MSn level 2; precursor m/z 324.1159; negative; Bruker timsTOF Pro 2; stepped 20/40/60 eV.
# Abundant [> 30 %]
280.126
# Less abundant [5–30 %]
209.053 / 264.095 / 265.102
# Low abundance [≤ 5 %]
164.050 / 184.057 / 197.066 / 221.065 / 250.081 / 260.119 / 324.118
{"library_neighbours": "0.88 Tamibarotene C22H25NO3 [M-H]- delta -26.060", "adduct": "[M-H]-", "candidate_formulas": "C11H16FN9S (-0.5 ppm), C18H16FN3O2 (+1.6 ppm), C17H21ClFNO2 (-4.0 ppm), C14H22ClF2NO3 (-7.5 ppm); 45 CHNOPSFCl formulas within 10 ppm", "formula": "C18H16FN3O2", "groups": "carboxylic acid, benzene ring, pyridine, pyrazole, aryl fluoride", "smiles": "CCc1nn(C)cc1C=Cc1cc(C(=O)O)c2ccc(F)cc2n1"}
